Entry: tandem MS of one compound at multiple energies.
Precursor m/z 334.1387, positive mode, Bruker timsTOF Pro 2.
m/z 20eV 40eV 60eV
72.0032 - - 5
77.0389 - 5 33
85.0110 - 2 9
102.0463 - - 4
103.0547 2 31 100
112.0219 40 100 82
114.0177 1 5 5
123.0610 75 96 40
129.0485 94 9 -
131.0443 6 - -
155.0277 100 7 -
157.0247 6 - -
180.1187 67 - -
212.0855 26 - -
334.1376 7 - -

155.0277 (C6H7N2OS+) dominates at low energy and 103.0547 (C8H7+) at high energy.
1. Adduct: [M+H]+
2. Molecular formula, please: C17H20FN3OS
3. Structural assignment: Cc1cnc(CNC(=O)N(C2CC2)C(C)c2ccccc2F)s1
